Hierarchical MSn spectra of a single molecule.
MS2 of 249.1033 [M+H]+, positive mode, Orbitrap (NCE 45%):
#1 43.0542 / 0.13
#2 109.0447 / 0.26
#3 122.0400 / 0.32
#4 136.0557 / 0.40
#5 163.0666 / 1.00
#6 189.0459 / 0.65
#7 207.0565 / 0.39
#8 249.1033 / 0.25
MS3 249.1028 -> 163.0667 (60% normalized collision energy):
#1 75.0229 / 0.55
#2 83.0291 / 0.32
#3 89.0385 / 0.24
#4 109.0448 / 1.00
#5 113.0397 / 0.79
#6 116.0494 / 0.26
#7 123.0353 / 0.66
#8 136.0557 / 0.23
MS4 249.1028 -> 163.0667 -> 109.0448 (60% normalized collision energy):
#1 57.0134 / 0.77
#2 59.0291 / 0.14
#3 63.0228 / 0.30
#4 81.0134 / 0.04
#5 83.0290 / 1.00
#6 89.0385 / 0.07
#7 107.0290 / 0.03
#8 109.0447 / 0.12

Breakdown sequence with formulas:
C13H14FN2O2+ -(C4H6O2)-> C9H8FN2+ -(C2H2N2)-> C7H6F+
Formula: C13H13FN2O2
Smiles: CC(C)c1c(C(=O)O)cnn1-c1ccc(F)cc1
